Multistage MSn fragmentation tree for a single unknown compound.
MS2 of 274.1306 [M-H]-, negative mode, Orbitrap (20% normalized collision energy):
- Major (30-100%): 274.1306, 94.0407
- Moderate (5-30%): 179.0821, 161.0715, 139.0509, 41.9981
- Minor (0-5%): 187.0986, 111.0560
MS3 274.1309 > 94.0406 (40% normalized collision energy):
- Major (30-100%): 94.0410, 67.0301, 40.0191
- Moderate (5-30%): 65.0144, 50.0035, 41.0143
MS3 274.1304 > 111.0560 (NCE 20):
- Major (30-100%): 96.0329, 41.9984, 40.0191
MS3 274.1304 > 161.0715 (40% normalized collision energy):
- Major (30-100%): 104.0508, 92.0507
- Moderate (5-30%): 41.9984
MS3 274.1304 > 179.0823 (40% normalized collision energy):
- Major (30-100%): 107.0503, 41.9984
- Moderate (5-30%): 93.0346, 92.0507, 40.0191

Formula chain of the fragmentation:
C13H16N5O2- -(C9H12N2O2)-> C4H4N3-
C13H16N5O2- -(C8H9N3O)-> C5H7N2O-
C13H16N5O2- -(C4H7N3O)-> C9H9N2O-
C13H16N5O2- -(C4H5N3)-> C9H11N2O2-
Formula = C13H17N5O2
Smiles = Cc1noc(C2CC(O)C(CNc3cnccn3)C2)n1
